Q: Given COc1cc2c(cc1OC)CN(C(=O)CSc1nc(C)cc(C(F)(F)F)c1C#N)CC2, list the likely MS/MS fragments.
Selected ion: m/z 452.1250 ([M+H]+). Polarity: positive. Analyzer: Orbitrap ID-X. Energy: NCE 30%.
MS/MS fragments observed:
# WEAK (<5%)
165.091 177.091
# MEDIUM (5-30%)
219.020
# STRONG (>30%)
194.117 231.020 259.014
